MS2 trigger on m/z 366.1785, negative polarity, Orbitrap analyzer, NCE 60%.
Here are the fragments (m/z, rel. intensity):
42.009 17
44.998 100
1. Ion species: [M+HCOO]-
2. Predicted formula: C15H23N5O3
3. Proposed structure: CCCCn1nnnc1NCc1ccc(OC)c(OC)c1OC
